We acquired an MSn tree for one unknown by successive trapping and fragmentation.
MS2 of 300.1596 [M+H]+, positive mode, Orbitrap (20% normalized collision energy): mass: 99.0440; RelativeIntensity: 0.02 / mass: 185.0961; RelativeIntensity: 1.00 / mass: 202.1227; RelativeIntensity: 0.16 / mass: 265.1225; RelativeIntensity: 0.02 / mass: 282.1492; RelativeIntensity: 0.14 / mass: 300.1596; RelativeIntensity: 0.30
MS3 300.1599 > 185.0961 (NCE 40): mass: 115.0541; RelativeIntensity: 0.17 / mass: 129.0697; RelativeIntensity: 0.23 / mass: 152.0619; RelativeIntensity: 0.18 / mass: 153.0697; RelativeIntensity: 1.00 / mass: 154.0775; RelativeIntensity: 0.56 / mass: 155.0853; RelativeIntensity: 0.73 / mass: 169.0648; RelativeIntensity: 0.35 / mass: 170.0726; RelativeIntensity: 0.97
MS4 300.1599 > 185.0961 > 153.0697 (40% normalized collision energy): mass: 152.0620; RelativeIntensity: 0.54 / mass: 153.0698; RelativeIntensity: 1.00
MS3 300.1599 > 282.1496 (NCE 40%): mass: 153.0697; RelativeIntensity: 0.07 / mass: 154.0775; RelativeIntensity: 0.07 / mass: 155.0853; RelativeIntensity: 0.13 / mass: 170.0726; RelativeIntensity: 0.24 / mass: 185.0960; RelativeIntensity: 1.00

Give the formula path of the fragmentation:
C18H22NO3+ -(C5H9NO2)-> C13H13O+ -(CH4O)-> C12H9+
C18H22NO3+ -(H2O)-> C18H20NO2+
{"formula": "C18H21NO3", "smiles": "COc1ccc2ccccc2c1CCNC(=O)C1CC(O)C1"}
